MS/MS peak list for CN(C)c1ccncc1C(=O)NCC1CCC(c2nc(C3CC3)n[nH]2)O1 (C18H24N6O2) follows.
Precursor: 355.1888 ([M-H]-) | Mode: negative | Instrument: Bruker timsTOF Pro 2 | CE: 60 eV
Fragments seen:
(148.0880 100)
(66.0356 16)
(106.0401 12)
(147.0785 10)
(107.0489 9)
(135.0460 8)
(132.0344 7)
(80.0503 7)
CCS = 193.5
